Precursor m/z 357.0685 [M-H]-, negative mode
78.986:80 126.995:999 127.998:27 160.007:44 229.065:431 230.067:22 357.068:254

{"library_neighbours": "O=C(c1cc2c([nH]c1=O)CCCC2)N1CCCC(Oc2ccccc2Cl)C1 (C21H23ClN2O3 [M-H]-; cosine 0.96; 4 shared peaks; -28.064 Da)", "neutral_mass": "358.0754", "formula": "C15H19ClN2O4S", "fragments": "229.065 C9H13N2O3S-, 126.995 C6H4ClO-, 78.986 CH3O2S-", "groups": "sulfone, urea, benzene ring, pyrrolidine, aryl chloride", "smiles": "O=C(NC1CCS(=O)(=O)C1)N1CCC(Oc2ccc(Cl)cc2)C1", "name": "3-(4-chlorophenoxy)-N-(1,1-dioxo-1lambda6-thiolan-3-yl)pyrrolidine-1-carboxamide", "instrument": "Bruker timsTOF Pro 2", "collision_energy": "20 eV", "ccs": "188.4"}
